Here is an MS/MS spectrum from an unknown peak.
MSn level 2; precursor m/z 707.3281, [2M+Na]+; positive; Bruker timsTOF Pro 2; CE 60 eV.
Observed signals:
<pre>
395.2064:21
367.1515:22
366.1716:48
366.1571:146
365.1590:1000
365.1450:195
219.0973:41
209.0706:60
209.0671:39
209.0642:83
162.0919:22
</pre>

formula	C18H22N4O3
smiles	CC1CN(C)CC(c2nc(-c3cccc(N4CCCC4=O)c3)no2)O1
name	1-(3-{5-[(2R,6R)-4,6-dimethylmorpholin-2-yl]-1,2,4-oxadiazol-3-yl}phenyl)pyrrolidin-2-one
